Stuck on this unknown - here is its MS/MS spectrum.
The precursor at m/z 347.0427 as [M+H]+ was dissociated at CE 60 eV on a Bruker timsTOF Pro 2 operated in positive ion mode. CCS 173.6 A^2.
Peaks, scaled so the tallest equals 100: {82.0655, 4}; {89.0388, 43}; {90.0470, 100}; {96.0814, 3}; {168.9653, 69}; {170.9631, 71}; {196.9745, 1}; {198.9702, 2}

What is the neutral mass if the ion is [M+H]+? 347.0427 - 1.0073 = 346.0354 Da.
Elemental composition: C13H19BrN2O2S, +1.0 ppm, RDBE 5.
How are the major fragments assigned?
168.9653 C7H6Br+, loss of C6H14N2O2S
90.0470 C7H6+, loss of C6H14BrN2O2S
89.0388 C7H5+, loss of C6H15BrN2O2S
82.0655 C5H8N+, loss of C8H12BrNO2S
Compound: 1-(4-bromo-3-methylbenzenesulfonyl)-2-methylpiperidin-4-amine. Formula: C13H19BrN2O2S. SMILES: Cc1cc(S(=O)(=O)N2CCC(N)CC2C)ccc1Br.
